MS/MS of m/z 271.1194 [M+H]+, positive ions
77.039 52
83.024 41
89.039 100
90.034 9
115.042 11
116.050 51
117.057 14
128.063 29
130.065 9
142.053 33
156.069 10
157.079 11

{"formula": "C14H14N4O2", "precursor_ion": "C14H15N4O2+", "fragments": "142.053 C9H6N2+; 83.024 C3H3N2O+; 77.039 C6H5+", "rdbe": "10", "groups": "methoxy, benzene ring, pyrazole", "smiles": "COCc1noc(-c2cc(C)n(-c3ccccc3)n2)n1", "instrument": "Bruker timsTOF Pro 2", "collision_energy": "60 eV", "ccs": "162.5"}
